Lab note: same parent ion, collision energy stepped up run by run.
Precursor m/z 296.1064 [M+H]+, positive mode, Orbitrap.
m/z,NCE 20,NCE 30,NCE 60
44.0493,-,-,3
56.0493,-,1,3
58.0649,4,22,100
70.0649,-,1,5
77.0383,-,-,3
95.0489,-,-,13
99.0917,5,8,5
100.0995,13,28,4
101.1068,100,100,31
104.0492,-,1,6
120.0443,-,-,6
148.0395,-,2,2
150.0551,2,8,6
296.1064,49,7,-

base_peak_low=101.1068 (C5H13N2+); base_peak_high=58.0649 (C3H8N+)
Fragments	101.1068 C5H13N2+, 100.0995 C5H12N2+, 58.0649 C3H8N+
Formula	C13H17N3O3S
Smiles	CN1CCN(S(=O)(=O)Cc2noc3ccccc23)CC1
